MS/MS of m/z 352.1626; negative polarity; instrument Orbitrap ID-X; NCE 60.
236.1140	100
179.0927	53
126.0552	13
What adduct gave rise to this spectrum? [M+HCOO]-
Calculate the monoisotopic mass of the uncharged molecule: 307.1644
Candidate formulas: C14H21N5O3 (-0.1 ppm), C12H23F2N5S (+0.6 ppm), C14H29NO2S2 (+1.4 ppm); 7 CHNOPSFCl formulas within 5 ppm
Which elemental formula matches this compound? C14H21N5O3
Parent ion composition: C15H22N5O5-
SMILES: CCCC(=O)NCC(=O)Nc1cnc(N2CCOCC2)nc1
